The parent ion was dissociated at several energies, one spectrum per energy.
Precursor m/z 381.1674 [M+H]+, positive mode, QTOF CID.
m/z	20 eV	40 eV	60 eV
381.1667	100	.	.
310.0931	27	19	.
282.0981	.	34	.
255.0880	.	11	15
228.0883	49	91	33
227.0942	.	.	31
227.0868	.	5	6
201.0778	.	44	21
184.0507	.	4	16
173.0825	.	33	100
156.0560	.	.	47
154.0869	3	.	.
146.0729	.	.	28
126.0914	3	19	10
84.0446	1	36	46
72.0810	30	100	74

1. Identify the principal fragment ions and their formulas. 310.0931 C15H12N5O3+; 282.0981 C14H12N5O2+; 228.0883 C11H10N5O+; 126.0914 C7H12NO+; 84.0446 C4H6NO+; 72.0810 C4H10N+
2. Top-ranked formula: C19H20N6O3
3. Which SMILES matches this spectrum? CCCN1CC(C(=O)Nc2ccc(-n3ncc4c(=O)[nH]cnc43)cc2)CC1=O
